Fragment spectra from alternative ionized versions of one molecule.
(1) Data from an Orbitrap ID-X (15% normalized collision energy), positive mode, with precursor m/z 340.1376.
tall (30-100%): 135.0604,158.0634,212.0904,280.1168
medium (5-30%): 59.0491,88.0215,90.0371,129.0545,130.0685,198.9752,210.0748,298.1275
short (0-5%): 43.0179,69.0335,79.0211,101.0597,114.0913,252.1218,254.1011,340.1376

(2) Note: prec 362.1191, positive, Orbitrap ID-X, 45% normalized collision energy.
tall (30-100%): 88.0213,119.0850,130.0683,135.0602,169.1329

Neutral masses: 339.1303 from 340.1376 as [M+H]+, 339.1299 from 362.1191 as [M+Na]+.
1. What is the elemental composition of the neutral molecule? C17H22FNO3S
2. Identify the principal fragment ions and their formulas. from the [M+H]+ precursor, 280.1168 C15H19FNOS+; 212.0904 C11H15FNS+; 158.0634 C7H12NOS+; 135.0604 C9H8F+; 129.0545 C6H9O3+
3. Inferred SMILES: C1CC(c2ccccc2F)SCCN1C(=O)C(C)(C)OC(C)=O
